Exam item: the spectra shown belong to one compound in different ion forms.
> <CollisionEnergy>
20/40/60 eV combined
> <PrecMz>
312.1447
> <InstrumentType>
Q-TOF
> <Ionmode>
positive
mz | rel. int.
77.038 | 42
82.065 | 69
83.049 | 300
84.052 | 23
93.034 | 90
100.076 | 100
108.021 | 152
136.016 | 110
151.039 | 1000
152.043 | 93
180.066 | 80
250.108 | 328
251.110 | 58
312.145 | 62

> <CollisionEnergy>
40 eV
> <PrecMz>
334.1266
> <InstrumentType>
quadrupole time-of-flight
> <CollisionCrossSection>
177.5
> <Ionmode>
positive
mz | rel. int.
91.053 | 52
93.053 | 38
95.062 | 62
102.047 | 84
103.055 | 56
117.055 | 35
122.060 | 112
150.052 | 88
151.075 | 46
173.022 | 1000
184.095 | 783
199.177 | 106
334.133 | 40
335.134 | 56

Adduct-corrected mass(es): 311.1374 from 312.1447 as [M+H]+; 311.1374 from 334.1266 as [M+Na]+.
1. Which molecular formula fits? C15H21NO6
2. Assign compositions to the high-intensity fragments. from the [M+Na]+ precursor, 184.095 C7H15NNaO3+, 173.022 C8H6NaO3+, 122.060 C7H8NO+, 117.055 C5H9O3+
3. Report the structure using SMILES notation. COc1cccc(C(=O)NCC2(OCCO)CCOC2)c1O
4. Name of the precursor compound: 2-hydroxy-N-{[3-(2-hydroxyethoxy)oxolan-3-yl]methyl}-3-methoxybenzamide
